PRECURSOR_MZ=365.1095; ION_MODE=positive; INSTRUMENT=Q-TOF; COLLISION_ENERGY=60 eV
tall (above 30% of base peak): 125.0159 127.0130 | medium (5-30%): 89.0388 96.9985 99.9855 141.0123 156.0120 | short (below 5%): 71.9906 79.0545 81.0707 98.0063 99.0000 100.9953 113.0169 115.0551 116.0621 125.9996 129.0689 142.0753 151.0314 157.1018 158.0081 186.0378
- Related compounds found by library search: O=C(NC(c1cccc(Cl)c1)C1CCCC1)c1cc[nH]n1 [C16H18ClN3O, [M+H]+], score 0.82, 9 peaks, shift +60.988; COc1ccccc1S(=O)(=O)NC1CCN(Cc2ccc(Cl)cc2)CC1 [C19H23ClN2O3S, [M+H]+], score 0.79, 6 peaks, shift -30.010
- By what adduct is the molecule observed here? [M+H]+
- Monoisotopic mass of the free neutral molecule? 364.1012
- Candidate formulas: C18H21ClN2O2S (+2.7 ppm), C12H20N4O7S (-8.4 ppm), C12H26ClFN2O3S2 (-9.7 ppm); 131 CHNOPSFCl formulas within 10 ppm
- Determine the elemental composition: C18H21ClN2O2S
- Precursor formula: C18H22ClN2O2S+
- Main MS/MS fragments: 156.0120 C6H6NO2S+; 125.0159 C7H6Cl+; 89.0388 C7H5+
- Which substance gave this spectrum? N-{[1-(4-chlorophenyl)cyclopentyl]methyl}-2-(methoxymethyl)-1,3-thiazole-4-carboxamide
- Canonical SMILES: COCc1nc(C(=O)NCC2(c3ccc(Cl)cc3)CCCC2)cs1
